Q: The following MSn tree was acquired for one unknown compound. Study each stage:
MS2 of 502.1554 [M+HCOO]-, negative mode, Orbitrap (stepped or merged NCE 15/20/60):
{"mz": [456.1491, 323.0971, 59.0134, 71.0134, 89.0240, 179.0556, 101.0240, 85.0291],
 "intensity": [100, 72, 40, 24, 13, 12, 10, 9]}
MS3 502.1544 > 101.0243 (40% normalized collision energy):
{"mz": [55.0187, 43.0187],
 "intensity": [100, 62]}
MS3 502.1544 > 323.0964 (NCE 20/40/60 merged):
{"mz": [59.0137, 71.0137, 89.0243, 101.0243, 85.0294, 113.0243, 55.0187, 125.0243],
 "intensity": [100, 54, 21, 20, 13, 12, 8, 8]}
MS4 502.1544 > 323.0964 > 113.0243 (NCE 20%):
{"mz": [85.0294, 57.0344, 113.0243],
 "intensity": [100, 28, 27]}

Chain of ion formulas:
C21H28NO13- -(C17H23NO10)-> C4H5O3-
C21H28NO13- -(C9H9NO3)-> C12H19O10- -(C7H14O7)-> C5H5O3-
Question: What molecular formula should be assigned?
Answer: C20H27NO11
Question: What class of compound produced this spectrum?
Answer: Carbohydrates and carbohydrate conjugates
Question: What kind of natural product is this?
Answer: Amino acids and Peptides; Amino acid glycosides
Question: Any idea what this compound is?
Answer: amygdalin
Question: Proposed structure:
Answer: N#CC(OC1OC(COC2OC(CO)C(O)C(O)C2O)C(O)C(O)C1O)c1ccccc1
